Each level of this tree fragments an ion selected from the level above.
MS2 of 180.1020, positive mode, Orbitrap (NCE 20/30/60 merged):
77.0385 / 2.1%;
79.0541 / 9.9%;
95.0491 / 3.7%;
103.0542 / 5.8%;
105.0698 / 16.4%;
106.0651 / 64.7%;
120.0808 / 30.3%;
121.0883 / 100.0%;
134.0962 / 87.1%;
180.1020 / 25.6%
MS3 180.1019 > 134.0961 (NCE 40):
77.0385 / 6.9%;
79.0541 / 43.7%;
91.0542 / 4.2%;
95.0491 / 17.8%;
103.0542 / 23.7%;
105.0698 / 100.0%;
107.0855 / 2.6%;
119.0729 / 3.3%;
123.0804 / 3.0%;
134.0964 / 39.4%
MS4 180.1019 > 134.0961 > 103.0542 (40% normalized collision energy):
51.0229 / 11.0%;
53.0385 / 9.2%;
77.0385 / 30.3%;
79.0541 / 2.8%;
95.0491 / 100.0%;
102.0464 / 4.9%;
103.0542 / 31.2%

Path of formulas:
C10H14NO2+ -(CH2O2)-> C9H12N+ -(CH5N)-> C8H7+
Q: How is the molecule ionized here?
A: [M+H]+
Q: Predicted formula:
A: C10H13NO2
Q: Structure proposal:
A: Cc1cccc(C)c1NCC(=O)O
